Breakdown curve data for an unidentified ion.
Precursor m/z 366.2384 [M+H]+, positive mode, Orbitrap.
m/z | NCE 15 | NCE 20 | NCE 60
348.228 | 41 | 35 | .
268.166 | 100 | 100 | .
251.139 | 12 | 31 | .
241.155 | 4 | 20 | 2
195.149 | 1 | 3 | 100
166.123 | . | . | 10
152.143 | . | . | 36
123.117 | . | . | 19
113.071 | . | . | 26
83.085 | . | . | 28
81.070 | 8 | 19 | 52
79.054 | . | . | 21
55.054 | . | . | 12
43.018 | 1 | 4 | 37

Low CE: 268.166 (C13H22N3O3+) most intense. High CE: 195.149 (C11H19N2O+) most intense.
Formula	C19H31N3O4
Smiles	CC1CC(C)(C)CC2(C1)NC(=O)N(CC(=O)NC(C)(CO)C1CC1)C2=O
